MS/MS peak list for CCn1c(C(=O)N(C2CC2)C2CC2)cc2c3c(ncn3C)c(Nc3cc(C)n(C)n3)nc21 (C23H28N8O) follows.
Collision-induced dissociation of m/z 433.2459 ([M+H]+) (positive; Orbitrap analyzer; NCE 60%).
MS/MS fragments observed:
30-100%:
281.1393,308.1260 [C15H14N7O+]
5-30%:
280.1316 [C14H14N7+],294.1473 [C15H16N7+],295.1547,308.1634 [C16H18N7+],309.1707,310.1786 [C16H20N7+],322.1776,336.1570 [C17H18N7O+],433.2479 [C23H29N8O+]
